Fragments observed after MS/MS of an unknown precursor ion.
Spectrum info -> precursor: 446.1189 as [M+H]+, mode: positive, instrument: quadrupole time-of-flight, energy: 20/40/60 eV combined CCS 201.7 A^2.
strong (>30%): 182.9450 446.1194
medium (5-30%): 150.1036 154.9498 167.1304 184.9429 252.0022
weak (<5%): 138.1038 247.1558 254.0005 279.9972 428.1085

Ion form [M+H]+; neutral M computed as 446.1189 - 1.0073 = 445.1116.
The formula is C20H24BrN5O2 (+0.6 ppm, RDBE 11).
Which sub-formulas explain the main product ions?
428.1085 C20H23BrN5O+, loss of water (H2O)
279.9972 C12H11BrNO2+, loss of C8H14N4
252.0022 C11H11BrNO+, loss of C9H14N4O
182.9450 C7H4BrO+, loss of C13H21N5O
167.1304 C8H15N4+, loss of C12H10BrNO2
154.9498 C6H4Br+, loss of C14H21N5O2
150.1036 C8H12N3+, loss of C12H13BrN2O2
The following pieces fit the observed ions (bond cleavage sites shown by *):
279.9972 *C(=O)C1CCCN1C(=O)c1ccc(Br)cc1
252.0022 *C1CCCN1C(=O)c1ccc(Br)cc1
182.9450 *C(=O)c1ccc(Br)cc1
167.1304 *NCc1nnc2n1CCCCC2
Everything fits O=C(NCc1nnc2n1CCCCC2)C1CCCN1C(=O)c1ccc(Br)cc1, a C20H24BrN5O2 molecule.
